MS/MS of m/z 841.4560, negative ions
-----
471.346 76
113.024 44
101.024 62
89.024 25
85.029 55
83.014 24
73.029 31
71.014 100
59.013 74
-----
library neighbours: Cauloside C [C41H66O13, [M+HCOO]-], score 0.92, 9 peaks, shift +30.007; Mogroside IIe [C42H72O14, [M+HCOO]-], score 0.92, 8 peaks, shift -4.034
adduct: [M+HCOO]-
formula: C42H68O14
precursor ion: C43H69O16-
diagnostic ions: 113.024 = hexuronic-acid or hexose ring fragment; 59.013 = acetate or sugar cross-ring ion
class: Prenol lipids / Terpene glycosides
np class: Terpenoids / Triterpenoids / Oleanane triterpenoids
smiles: CC1(C)CCC2(C(=O)O)CCC3(C)C(=CCC4C5(C)CCC(OC6OC(CO)C(O)C(O)C6OC6OC(CO)C(O)C(O)C6O)C(C)(CO)C5CCC43C)C2C1
name: (3beta,5xi,9xi)-3-{[2-O-(beta-D-Glucopyranosyl)-beta-D-glucopyranosyl]oxy}-23-hydroxyolean-12-en-28-oic acid
reported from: Hedera taurica, Hedera helix, Hedera colchica
instrument: Orbitrap ID-X
collision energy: NCE 60
